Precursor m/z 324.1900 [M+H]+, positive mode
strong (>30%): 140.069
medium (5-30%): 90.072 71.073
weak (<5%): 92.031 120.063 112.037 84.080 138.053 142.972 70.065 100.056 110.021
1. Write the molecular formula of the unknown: C14H24F3N3O2
2. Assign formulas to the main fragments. 140.069 C5H9F3N+; 71.073 C4H9N+
3. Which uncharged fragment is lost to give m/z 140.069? C9H16N2O2
4. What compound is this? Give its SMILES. CC(C)CC1C(=O)NCCN1C(=O)C(C)N(C)CC(F)(F)F
5. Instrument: Bruker timsTOF Pro 2
6. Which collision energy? 60 eV
7. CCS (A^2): 171.4
